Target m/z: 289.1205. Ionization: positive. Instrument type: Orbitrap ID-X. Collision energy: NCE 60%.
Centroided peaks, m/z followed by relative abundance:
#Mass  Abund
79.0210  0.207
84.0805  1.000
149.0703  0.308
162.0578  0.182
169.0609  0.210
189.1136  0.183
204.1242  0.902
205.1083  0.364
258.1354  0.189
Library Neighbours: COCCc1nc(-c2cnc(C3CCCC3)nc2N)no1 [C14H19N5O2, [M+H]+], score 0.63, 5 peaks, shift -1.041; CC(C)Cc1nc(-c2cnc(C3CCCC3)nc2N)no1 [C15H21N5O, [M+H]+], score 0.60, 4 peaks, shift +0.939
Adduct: [M+H-H2O]+
Candidate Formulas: C10H19ClF4N4 (+1.1 ppm), C12H22N2O5S (-3.8 ppm), C16H22N2S2 (+4.4 ppm); 21 CHNOPSFCl formulas within 5 ppm
Formula: C12H22N2O5S
Smiles: CCCN(CC(=O)O)C(=O)C1CCN(S(C)(=O)=O)CC1
